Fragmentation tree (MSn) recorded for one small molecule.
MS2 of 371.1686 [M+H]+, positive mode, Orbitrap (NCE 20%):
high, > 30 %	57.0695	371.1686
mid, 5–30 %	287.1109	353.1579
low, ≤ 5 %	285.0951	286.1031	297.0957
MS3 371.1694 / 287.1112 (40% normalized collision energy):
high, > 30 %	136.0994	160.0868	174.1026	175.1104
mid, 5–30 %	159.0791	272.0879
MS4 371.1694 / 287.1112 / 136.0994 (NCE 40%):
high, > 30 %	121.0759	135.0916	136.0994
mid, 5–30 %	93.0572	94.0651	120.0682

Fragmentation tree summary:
C17H22F3N4O2+, minus C5H8O gives C12H14F3N4O+, minus C4H2F3N2O gives C8H12N2+
Elemental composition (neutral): C17H21F3N4O2. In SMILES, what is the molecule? N(C)(C)c1ccc(NC(=O)C(C)(C)C)c(Cc2nnc(C(F)(F)F)o2)c1.
